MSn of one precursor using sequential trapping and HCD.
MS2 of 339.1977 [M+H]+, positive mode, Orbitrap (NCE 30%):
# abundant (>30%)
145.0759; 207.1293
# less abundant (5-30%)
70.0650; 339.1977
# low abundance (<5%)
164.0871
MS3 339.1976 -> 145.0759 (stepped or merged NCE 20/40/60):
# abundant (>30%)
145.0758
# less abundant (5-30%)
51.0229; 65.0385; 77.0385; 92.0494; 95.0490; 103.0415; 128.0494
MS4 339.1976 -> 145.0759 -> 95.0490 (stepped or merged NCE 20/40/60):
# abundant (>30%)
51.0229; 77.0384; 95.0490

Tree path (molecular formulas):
C20H24FN4+ -(C11H15FN2)-> C9H9N2+
FORMULA: C20H23FN4
SMILES: Cn1c(CN2CCN(Cc3cccc(F)c3)CC2)nc2ccccc21
